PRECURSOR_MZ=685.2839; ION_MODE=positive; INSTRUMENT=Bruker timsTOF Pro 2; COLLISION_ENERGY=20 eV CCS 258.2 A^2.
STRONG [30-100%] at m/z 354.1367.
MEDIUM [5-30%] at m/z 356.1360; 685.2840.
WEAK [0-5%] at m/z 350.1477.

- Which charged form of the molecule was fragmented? [2M+Na]+
- What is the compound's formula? C16H21N5OS
- Identify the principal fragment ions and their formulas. 354.1367 C16H21N5NaOS+
